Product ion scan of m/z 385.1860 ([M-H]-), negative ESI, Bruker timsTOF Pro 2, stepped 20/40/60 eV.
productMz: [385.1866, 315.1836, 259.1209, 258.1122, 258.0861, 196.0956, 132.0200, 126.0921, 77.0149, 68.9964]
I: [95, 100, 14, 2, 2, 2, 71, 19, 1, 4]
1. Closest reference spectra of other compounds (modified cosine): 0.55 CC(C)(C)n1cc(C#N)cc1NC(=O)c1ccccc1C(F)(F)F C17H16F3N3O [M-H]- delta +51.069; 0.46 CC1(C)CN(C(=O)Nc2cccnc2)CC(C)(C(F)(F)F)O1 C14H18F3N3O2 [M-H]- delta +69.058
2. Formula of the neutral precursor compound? C18H25F3N4O2
3. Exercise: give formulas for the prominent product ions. 315.1836 C17H23N4O2-, 259.1209 C13H15N4O2-, 132.0200 C6H2N3O-, 126.0921 C7H12NO-, 68.9964 CF3-
4. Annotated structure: CC(C)(C)n1cc(C#N)cc1NC(=O)N1CCC(C(C)(O)C(F)(F)F)CC1
